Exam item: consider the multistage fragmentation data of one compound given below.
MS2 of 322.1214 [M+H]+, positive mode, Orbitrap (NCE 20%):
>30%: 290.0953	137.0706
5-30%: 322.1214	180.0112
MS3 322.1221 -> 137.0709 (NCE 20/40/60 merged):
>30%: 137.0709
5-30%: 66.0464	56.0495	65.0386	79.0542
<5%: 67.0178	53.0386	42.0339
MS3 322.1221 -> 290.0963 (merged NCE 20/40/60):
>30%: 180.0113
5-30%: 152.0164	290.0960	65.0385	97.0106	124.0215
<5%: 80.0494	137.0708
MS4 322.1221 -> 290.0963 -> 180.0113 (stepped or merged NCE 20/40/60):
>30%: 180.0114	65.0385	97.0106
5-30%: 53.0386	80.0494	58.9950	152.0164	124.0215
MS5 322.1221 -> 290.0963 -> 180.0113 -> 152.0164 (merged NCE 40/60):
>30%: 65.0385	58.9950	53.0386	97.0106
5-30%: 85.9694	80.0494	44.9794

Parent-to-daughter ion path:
C15H20N3O3S+ -(C8H11NO2S)-> C7H9N2O+
C15H20N3O3S+ -(CH4O)-> C14H16N3O2S+ -(C6H10N2)-> C8H6NO2S+ -(CO)-> C7H6NOS+
Write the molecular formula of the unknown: C15H19N3O3S. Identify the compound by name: methyl 4,5-dimethyl-2-{[(1,3,5-trimethyl-1H-pyrazol-4-yl)carbonyl]amino}-3-thiophenecarboxylate. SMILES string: n1c(C)c(C(=O)Nc2sc(C)c(C)c2C(=O)OC)c(C)n1C.
